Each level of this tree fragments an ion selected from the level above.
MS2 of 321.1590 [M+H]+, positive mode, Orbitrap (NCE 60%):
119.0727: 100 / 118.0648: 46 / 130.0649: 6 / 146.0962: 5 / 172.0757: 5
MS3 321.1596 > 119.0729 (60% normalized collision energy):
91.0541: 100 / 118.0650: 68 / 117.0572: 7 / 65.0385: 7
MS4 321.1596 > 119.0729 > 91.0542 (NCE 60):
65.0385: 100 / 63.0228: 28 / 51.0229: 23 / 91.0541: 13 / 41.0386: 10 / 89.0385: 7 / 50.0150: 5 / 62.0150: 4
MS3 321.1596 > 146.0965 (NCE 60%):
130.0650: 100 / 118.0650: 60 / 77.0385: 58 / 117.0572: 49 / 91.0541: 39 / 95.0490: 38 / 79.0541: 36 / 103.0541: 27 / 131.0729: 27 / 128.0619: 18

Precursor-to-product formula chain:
C20H21N2O2+ -(C12H12NO2)-> C8H9N+ -(CH2N)-> C7H7+
C20H21N2O2+ -(C10H9NO2)-> C10H12N+
FORMULA: C20H20N2O2
SMILES: CCc1ccccc1N1C(=O)CC(N2CCc3ccccc32)C1=O
NAME: 3-(2,3-dihydro-1H-indol-1-yl)-1-(2-ethylphenyl)pyrrolidine-2,5-dione
